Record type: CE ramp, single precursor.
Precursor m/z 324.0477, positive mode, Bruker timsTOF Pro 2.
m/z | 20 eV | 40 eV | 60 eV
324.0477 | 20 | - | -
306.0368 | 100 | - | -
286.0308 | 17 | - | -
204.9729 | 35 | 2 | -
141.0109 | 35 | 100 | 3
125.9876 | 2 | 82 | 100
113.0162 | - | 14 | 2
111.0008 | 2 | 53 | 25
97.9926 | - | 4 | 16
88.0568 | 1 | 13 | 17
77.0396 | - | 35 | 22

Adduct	[M+H]+
Fragments	306.0368 C12H14ClFNO3S+, 88.0568 C4H7FN+
Formula	C12H15ClFNO4S
Smiles	FC1CC(CO)N(S(=O)(=O)c2cc(OC)ccc2Cl)C1
Name	[(2S,4S)-1-(2-chloro-5-methoxybenzenesulfonyl)-4-fluoropyrrolidin-2-yl]methanol
